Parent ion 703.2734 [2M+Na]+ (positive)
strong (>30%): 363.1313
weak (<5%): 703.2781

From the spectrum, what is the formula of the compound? C19H20N2O4
Fragment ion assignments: 363.1313 C19H20N2NaO4+
Which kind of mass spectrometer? Bruker timsTOF Pro 2
CE: 20/40/60 eV combined
CCS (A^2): 247.6
